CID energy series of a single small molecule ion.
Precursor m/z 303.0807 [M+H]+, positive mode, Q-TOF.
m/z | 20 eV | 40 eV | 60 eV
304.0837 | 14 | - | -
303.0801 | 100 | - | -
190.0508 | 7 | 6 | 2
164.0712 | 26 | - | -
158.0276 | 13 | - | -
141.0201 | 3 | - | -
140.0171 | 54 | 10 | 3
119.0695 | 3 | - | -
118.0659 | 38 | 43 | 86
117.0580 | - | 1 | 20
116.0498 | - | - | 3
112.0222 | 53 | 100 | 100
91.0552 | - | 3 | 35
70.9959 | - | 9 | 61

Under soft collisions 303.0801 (C15H15N2O3S+) leads; under hard collisions 112.0222 (C5H6NS+) leads.
{"fragments": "164.0712 C9H10NO2+; 140.0171 C6H6NOS+; 118.0659 C8H8N+; 117.0580 C8H7N+; 112.0222 C5H6NS+; 91.0552 C7H7+", "formula": "C15H14N2O3S", "smiles": "C(=O)(O)C1CN(C(=O)Cc2csc(C)n2)c2ccccc21"}
